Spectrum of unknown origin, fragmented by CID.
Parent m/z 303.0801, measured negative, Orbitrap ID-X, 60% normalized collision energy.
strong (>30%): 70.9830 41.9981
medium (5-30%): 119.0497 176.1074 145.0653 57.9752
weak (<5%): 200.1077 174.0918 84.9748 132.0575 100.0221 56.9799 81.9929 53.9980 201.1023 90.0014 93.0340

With [M-H]- as the ion type, we get M = 303.0801 + 1.0073 = 304.0874.
Filtering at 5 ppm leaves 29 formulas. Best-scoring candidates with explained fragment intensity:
C8H13FN8O2S +2.5 ppm, 93%
C15H16N2O3S -2.6 ppm, 100%
C7H18ClFN6O2S -3.5 ppm, 98%
Formula C15H16N2O3S matches the most product ion signal (-2.6 ppm, 9 rings plus double bonds).
Major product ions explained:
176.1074 C11H14NO-, loss of C4HNO2S
145.0653 C10H9O-, loss of C5H6N2O2S
119.0497 C8H7O-, loss of C7H8N2O2S
70.9830 C2HNS-, loss of C13H14NO3
41.9981 CNO-, loss of C14H15NO2S; cyanate
Structure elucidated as O=C(c1csc(=O)[nH]1)N1CCC(c2ccc(O)cc2)CC1; its formula is C15H16N2O3S.
